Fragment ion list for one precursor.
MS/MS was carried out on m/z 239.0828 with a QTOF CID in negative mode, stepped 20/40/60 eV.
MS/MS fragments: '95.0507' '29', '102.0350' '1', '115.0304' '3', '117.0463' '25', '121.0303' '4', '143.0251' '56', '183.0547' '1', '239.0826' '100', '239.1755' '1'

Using [M-H]-, the arithmetic 239.0828 + 1.0073 gives 240.0901 Da for M.
Neutral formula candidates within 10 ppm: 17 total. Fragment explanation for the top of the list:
C6H14ClFN6O -0.4 ppm, 99%
C14H12N2O2 +0.8 ppm, 99%
C7H12N8S -2.0 ppm, 75%
C7H9FN8O +7.3 ppm, 97%
Coverage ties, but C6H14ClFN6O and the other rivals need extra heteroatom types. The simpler C14H12N2O2 is right (+0.8 ppm; RDBE 10).
Fragment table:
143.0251 C8H3N2O-, loss of C6H8O
121.0303 C7H5O2-, loss of C7H6N2
117.0463 C7H5N2-, loss of C7H6O2
95.0507 C6H7O-, loss of C8H4N2O
Cleavage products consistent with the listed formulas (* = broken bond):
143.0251 *C(=O)Nc1ccc(C#N)cc1
121.0303 *C(=O)c1ccc(CC)o1
117.0463 *Nc1ccc(C#N)cc1
95.0507 *c1ccc(CC)o1
ID: CCc1ccc(C(=O)Nc2ccc(C#N)cc2)o1  FORMULA: C14H12N2O2
